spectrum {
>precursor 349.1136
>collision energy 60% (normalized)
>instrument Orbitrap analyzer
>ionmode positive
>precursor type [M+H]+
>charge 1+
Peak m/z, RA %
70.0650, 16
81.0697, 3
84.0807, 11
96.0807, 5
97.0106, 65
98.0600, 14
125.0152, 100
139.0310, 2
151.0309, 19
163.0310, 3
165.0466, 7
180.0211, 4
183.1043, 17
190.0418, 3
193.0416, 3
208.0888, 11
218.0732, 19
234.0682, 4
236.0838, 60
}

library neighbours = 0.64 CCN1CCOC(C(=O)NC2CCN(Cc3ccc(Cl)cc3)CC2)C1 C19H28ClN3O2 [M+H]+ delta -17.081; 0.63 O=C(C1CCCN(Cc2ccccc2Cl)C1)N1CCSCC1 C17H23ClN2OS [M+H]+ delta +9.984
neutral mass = 348.1063
formula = C18H21ClN2OS
fragments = 236.0838 C13H15ClNO+, 218.0732 C13H13ClN+, 183.1043 C13H13N+, 151.0309 C9H8Cl+, 125.0152 C7H6Cl+, 98.0600 C5H8NO+, 97.0106 C5H5S+, 70.0650 C4H8N+
rdbe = 9
groups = urea, benzene ring, thiophene, aryl chloride
smiles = c1csc(CNC(=O)N2CCCCC(c3ccc(Cl)cc3)C2)c1
